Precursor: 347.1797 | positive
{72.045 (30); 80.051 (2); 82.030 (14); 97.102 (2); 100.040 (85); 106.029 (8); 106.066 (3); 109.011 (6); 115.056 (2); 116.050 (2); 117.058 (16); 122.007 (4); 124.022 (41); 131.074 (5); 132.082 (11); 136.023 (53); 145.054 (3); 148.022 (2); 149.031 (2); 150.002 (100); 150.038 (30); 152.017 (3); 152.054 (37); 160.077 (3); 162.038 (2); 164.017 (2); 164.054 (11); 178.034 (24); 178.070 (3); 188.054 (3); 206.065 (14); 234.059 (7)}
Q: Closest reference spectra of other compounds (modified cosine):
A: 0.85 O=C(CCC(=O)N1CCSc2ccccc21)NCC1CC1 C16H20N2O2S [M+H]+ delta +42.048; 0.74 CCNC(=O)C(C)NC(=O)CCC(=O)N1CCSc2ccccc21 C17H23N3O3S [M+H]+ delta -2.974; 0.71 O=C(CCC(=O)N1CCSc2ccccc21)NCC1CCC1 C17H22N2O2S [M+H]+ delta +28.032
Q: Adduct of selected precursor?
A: [M+H]+
Q: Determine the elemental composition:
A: C19H26N2O2S
Q: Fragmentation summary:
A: 150.002 C7H4NOS+; 136.023 C7H6NS+; 100.040 C4H6NO2+
Q: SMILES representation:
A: CCC1(CNC(=O)CCC(=O)N2CCSc3ccccc32)CCC1
Q: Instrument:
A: Bruker timsTOF Pro 2
Q: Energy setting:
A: 60 eV
Q: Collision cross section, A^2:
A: 190.4
